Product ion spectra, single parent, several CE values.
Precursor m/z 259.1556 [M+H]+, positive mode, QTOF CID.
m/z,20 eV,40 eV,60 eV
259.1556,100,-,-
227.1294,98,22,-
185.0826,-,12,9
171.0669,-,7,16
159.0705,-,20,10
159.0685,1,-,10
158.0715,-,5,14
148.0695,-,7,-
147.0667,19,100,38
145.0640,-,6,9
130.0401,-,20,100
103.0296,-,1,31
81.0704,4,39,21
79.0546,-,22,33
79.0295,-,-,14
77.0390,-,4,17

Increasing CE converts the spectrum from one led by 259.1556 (C14H19N4O+) to one led by 130.0401 (C7H4N3+).
Fragments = 227.1294 C13H15N4+; 185.0826 C10H9N4+; 171.0669 C9H7N4+; 159.0685 C8H7N4+; 158.0715 C9H8N3+; 147.0667 C7H7N4+; 130.0401 C7H4N3+; 81.0704 C6H9+
Formula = C14H18N4O
Smiles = COC1CCCCC1Nc1ccc2nccnc2n1
